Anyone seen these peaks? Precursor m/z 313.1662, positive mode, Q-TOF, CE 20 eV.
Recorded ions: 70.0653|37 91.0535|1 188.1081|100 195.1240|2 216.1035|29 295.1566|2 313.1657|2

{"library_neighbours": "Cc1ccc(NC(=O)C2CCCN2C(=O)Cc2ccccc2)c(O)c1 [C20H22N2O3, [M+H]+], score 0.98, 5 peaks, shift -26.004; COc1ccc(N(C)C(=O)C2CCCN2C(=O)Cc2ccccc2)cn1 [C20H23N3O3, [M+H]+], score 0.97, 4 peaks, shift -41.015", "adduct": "[M+H]+", "candidate_formulas": "C17H20N4O2 (+1.0 ppm), C15H19F3N4 (+8.8 ppm), C13H16N10 (+9.6 ppm); 31 CHNOPSFCl formulas within 10 ppm", "formula": "C17H20N4O2", "name": "N-(3-methyl-1H-pyrazol-5-yl)-1-(2-phenylacetyl)pyrrolidine-2-carboxamide", "smiles": "Cc1cc(NC(=O)C2CCCN2C(=O)Cc2ccccc2)[nH]n1"}
